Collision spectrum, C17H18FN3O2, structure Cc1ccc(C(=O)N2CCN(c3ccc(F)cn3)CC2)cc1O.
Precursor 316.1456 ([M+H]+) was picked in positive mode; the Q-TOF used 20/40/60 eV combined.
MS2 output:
mz: 135.0452, h: 100, id: C8H7O2+
mz: 77.0396, h: 19
mz: 107.0497, h: 18
mz: 316.1463, h: 11, id: C17H19FN3O2+
mz: 79.0552, h: 9
